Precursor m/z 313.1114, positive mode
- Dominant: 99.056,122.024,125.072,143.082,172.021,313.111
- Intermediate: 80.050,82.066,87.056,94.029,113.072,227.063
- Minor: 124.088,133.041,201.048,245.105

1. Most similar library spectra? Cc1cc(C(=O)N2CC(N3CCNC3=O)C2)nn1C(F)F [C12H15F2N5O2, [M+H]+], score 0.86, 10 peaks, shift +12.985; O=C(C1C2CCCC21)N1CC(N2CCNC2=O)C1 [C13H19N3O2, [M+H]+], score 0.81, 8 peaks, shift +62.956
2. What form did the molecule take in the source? [M+H]+
3. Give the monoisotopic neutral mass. 312.1034
4. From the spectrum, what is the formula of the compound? C13H14F2N4O3
5. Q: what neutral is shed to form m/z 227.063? C3H6N2O
6. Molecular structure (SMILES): O=C(c1ccc(OC(F)F)nc1)N1CC(N2CCNC2=O)C1
7. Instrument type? Bruker timsTOF Pro 2
8. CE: 20/40/60 eV combined
9. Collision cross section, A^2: 170.2
